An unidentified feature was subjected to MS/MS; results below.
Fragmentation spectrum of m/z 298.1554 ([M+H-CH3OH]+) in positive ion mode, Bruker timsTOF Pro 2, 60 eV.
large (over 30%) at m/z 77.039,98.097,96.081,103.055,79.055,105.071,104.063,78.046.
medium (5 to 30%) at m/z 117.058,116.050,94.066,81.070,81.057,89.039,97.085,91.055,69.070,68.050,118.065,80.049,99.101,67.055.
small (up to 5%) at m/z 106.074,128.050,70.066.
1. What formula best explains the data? C18H23N3O3
2. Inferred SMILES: C1CCCC(c2ncon2)N(C(=O)Cc2cccc(COC)c2)C1
3. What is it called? 2-[3-(methoxymethyl)phenyl]-1-[2-(1,2,4-oxadiazol-3-yl)azepan-1-yl]ethan-1-one
